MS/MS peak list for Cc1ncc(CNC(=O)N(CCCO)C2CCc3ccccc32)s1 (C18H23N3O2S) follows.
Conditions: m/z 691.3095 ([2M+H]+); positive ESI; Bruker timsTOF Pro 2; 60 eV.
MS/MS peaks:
[230.0951, 45.5]
[155.0288, 27.6]
[117.0703, 100.0]
[115.0548, 3.5]
[112.0213, 7.2]
[100.0215, 27.1]
[76.0760, 22.8]
CCS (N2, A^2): 258.4
